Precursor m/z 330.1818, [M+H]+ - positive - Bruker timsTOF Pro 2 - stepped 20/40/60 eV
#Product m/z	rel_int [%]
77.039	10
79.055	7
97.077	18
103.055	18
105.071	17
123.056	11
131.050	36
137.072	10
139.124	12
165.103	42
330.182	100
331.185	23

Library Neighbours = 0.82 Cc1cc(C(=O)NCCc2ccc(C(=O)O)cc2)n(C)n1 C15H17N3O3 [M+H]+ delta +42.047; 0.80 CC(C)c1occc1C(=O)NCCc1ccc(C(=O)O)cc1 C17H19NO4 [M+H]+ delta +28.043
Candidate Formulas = C18H23N3O3 (+1.8 ppm), C13H24ClN7O (+4.4 ppm), C16H20FN7 (-5.8 ppm), C10H28ClN7OS (-5.9 ppm), C16H22F3N3O (+9.2 ppm); 36 CHNOPSFCl formulas within 10 ppm
Formula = C18H23N3O3
Groups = carboxylic acid, amide, benzene ring, pyrazole
Smiles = n1c(C(C)C)c(C(=O)NCCc2ccc(C(=O)O)cc2)cn1CC
Name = 4-(2-{[1-ethyl-3-(propan-2-yl)-1H-pyrazol-4-yl]formamido}ethyl)benzoic acid
